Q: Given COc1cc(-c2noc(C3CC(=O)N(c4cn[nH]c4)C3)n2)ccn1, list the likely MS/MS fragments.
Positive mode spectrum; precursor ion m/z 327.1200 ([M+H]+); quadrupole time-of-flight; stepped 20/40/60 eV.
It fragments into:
{"Mz": [118.0403,119.0245,135.0559,136.0511,150.0666,151.0506,204.0775,327.1206],
 "h": [7,12,11,16,16,47,8,100],
 "annotation": ["C6H4N3+","C6H3N2O+","C7H7N2O+","C6H6N3O+","C7H8N3O+","","C10H10N3O2+","C15H15N6O3+"]}
CCS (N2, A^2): 180.4
